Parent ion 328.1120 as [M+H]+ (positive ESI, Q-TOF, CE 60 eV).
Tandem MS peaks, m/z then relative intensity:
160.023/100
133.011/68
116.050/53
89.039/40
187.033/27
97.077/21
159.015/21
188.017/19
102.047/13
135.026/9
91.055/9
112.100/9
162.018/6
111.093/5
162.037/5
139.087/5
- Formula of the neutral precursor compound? C17H17N3O2S
- Annotation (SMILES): O=C(c1nc(-c2ccccc2)cs1)N1CCN(C2CC2)C(=O)C1
